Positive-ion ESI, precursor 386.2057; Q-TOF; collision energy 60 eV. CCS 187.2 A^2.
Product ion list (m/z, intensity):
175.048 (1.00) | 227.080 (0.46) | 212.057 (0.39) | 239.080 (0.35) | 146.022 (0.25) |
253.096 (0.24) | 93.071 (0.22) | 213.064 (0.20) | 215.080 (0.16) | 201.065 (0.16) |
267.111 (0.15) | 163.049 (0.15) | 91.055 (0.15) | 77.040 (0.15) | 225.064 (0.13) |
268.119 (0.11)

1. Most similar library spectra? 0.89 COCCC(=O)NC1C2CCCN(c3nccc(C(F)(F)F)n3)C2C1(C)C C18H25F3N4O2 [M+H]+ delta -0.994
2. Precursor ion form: [M+H]+
3. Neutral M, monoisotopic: 385.1977
4. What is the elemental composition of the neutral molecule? C19H26F3N3O2
5. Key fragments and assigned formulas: 253.096 C13H12F3N2+; 239.080 C12H10F3N2+; 227.080 C11H10F3N2+; 175.048 C7H6F3N2+; 146.022 C6H3F3N+
6. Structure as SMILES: COCCC(=O)NC1C2CCCN(c3ccc(C(F)(F)F)cn3)C2C1(C)C
